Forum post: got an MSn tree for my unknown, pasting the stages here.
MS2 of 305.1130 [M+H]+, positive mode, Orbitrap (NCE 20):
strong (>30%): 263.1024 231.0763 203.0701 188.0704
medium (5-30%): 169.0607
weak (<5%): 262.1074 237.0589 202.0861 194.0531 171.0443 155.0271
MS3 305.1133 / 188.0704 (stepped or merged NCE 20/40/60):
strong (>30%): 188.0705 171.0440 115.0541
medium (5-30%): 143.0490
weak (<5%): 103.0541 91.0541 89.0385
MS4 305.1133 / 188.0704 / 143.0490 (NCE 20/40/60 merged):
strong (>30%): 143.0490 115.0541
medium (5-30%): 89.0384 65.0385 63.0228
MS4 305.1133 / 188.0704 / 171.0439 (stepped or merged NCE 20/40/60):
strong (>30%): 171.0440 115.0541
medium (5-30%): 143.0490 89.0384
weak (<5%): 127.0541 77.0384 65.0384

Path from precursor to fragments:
C15H17N2O5+, minus C4H7NO3 gives C11H10NO2+, minus CH3NO gives C10H7O+
C15H17N2O5+, minus C4H7NO3 gives C11H10NO2+, minus H3N gives C11H7O2+
Q: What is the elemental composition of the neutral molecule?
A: C15H16N2O5
Q: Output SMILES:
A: COC(=O)C1C2c3ccccc3OC1(C)NC(=O)N2C(C)=O
Q: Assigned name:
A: (Chimeric precursor selection)
